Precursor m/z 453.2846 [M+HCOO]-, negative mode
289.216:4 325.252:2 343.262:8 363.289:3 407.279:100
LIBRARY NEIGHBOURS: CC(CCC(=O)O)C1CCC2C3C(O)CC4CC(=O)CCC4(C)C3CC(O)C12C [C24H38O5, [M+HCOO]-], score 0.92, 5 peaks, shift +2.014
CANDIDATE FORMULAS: C19H41ClN4O3 (-0.8 ppm), C24H40O5 (-2.9 ppm), C20H36F4N4 (-3.0 ppm), C22H39F3O3 (+3.1 ppm), C18H38F2N6S (+4.2 ppm); 14 CHNOPSFCl formulas within 5 ppm
FORMULA: C24H40O5
FRAGMENTS: 407.279 C24H39O5-; 343.262 C23H35O2-; 289.216 C19H29O2-
RDBE: 5
NP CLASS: Terpenoids; Steroids
SMILES: CC(CCC(=O)O)C1CCC2C3C(O)CC4CC(O)CCC4(C)C3CC(O)C12C
REPORTED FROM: Homo sapiens, Caenorhabditis elegans
INSTRUMENT: Orbitrap ID-X
COLLISION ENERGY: NCE 15/20/60 merged
